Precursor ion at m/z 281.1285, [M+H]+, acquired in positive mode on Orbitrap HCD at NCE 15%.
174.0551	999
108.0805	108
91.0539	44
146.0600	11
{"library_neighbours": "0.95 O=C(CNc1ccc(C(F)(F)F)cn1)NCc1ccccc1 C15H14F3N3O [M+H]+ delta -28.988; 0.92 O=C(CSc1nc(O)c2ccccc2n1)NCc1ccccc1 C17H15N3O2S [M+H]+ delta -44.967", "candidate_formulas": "C17H16N2O2 (+0.2 ppm), C8H18FN6O2P (-0.2 ppm), C12H19F3N2S (-3.1 ppm), C14H17FN2O3 (-3.9 ppm); 13 CHNOPSFCl formulas within 5 ppm", "formula": "C17H16N2O2", "precursor_ion": "C17H17N2O2+", "fragments": "174.0551 C10H8NO2+, 108.0805 C7H10N+, 91.0539 C7H7+", "rdbe": "11", "groups": "carboxylic acid; secondary amine; benzene ring; indole", "name": "(benzylamino)(1H-indol-3-yl)acetic acid", "smiles": "c1ccccc1CNC(C(=O)O)c1c[nH]c2ccccc12"}
